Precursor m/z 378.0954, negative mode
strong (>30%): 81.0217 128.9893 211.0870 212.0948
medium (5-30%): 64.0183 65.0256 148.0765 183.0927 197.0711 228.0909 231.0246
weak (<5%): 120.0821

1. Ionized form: [M-H]-
2. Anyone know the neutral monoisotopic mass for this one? 379.1024
3. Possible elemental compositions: C17H21N3O3S2 (+0.6 ppm), C14H20ClF2N5OS (-4.9 ppm), C11H21ClF3N5O2S (-7.9 ppm); 131 CHNOPSFCl formulas within 10 ppm
4. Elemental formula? C17H21N3O3S2
5. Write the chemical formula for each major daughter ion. 231.0246 C11H7N2O2S-; 212.0948 C13H12N2O-; 211.0870 C13H11N2O-; 197.0711 C12H9N2O-; 183.0927 C12H11N2-; 148.0765 C9H10NO-; 128.9893 C4H3NO2S-; 64.0183 C4H2N-
6. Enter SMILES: Cc1ccc(C)c(NC(=O)c2cc(S(=O)(=O)N3CCSCC3)c[nH]2)c1
7. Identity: N-(2,5-dimethylphenyl)-4-(thiomorpholine-4-sulfonyl)-1H-pyrrole-2-carboxamide
8. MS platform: Bruker timsTOF Pro 2
9. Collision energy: 60 eV
10. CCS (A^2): 196.1
